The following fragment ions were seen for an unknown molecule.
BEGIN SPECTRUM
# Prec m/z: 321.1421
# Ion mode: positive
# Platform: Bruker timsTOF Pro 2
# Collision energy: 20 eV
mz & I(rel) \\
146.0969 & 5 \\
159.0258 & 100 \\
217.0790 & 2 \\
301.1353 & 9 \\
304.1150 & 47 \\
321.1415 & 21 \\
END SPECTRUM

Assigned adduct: [M+H]+. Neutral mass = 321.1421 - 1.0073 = 320.1348 Da.
Of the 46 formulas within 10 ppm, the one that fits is C17H18F2N2O2 (+3.7 ppm, RDBE 9).
Main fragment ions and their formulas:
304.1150 C17H16F2NO2+, loss of ammonia (H3N)
301.1353 C17H18FN2O2+, loss of hydrogen fluoride (FH)
159.0258 C7H5F2O2+, loss of C10H14N2
146.0969 C10H12N+, loss of C7H7F2NO2
Interpreted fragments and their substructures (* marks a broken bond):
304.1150 *C1CN(C(=O)c2oc(C(F)F)cc2C)CC1c1ccccc1
159.0258 *C(=O)c1oc(C(F)F)cc1C
Everything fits Cc1cc(C(F)F)oc1C(=O)N1CC(N)C(c2ccccc2)C1, a C17H18F2N2O2 molecule.
